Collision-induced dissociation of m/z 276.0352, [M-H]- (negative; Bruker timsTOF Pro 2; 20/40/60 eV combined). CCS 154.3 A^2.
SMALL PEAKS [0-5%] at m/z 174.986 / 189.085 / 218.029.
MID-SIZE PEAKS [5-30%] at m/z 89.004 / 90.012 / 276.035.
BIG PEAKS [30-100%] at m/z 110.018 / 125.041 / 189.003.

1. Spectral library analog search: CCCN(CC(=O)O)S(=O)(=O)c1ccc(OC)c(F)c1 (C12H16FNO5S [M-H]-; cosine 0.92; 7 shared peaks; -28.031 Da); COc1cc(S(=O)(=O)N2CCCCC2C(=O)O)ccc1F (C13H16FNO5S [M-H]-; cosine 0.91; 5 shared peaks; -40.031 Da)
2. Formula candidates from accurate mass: C15H13Cl2N (-0.1 ppm), C10H12FNO5S (+1.6 ppm), C10H10ClF2N3O2 (-1.7 ppm), C8H9F2N5O2S (-7.3 ppm), C6H3F4N9 (-8.2 ppm); 40 CHNOPSFCl formulas within 10 ppm
3. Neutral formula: C10H12FNO5S
4. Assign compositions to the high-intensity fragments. 218.029 C8H9FNO3S-, 189.003 C7H6FO3S-, 125.041 C7H6FO-, 110.018 C6H3FO-
5. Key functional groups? carboxylic acid, methoxy, sulfonamide, benzene ring, aryl fluoride
6. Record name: 2-(N-methyl-4-fluoro-3-methoxybenzenesulfonamido)acetic acid
7. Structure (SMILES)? COc1cc(S(=O)(=O)N(C)CC(=O)O)ccc1F
